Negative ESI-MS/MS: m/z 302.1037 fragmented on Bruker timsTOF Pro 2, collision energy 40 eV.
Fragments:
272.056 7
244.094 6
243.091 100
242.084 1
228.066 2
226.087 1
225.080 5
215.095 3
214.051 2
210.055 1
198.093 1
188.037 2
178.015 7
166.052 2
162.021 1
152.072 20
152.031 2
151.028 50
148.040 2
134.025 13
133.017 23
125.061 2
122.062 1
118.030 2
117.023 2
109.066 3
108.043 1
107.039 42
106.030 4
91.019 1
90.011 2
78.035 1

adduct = [M-H]-
precursor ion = C16H16NO5-
formula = C16H17NO5
rdbe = 9
smiles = CCCc1occc1C(=O)Nc1ccc(C(=O)O)cc1OC
name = 3-methoxy-4-(2-propylfuran-3-amido)benzoic acid
